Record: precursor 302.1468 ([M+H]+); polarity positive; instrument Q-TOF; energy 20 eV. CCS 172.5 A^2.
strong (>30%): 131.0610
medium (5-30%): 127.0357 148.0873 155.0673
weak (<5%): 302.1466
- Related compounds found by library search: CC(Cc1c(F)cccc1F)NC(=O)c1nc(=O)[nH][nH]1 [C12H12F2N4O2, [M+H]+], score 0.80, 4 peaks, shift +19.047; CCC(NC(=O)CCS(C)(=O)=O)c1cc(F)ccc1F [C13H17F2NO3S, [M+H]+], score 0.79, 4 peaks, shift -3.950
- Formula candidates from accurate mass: C17H17F2N3 (+1.6 ppm), C13H26Cl2FNO (+6.6 ppm), C10H23NO9 (+7.4 ppm); 29 CHNOPSFCl formulas within 10 ppm
- Chemical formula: C17H17F2N3
- Please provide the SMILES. CCC(NCc1ccc2cn[nH]c2c1)c1cc(F)ccc1F
